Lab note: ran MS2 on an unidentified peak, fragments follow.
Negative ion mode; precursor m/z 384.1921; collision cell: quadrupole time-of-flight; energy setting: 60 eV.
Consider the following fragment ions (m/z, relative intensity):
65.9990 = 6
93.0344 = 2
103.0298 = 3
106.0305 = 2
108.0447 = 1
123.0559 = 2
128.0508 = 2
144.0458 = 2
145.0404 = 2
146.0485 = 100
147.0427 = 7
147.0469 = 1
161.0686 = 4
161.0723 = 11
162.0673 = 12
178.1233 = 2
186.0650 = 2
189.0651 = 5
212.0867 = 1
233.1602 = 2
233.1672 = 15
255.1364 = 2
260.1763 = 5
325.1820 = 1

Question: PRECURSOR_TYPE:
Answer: [M-H]-
Question: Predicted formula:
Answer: C21H27N3O4
Question: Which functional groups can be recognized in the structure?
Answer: carboxylic acid, amide, piperidine, furan, pyrazole
Question: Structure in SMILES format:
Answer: Cc1ccc(-c2nn(C)cc2C(=O)N2CCC3CC(CC(=O)O)CCC3C2)o1
